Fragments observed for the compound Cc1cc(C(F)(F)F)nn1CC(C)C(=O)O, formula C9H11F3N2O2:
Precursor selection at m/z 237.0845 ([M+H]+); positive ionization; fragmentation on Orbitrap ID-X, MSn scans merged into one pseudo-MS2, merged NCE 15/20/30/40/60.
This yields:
large [above 30% of base peak]:
69.0333, 219.0740
medium [5-30%]:
41.0385, 237.0846, 184.0757, 191.0789
small [below 5%]:
115.0541, 128.0619, 152.9892, 129.0697
